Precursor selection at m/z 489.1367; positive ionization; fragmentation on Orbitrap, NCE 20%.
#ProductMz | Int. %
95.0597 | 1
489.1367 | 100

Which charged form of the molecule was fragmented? [M+H]+
What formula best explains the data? C21H24N6O4S2
Structure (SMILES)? O=C(c1nnc(-c2csc(S(=O)(=O)N3CCN(c4ccccn4)CC3)c2)o1)N1CCCCC1
Exam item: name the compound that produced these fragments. 1-({4-[5-(PIPERIDINE-1-CARBONYL)-1,3,4-OXADIAZOL-2-YL]THIOPHEN-2-YL}SULFONYL)-4-(PYRIDIN-2-YL)PIPERAZINE
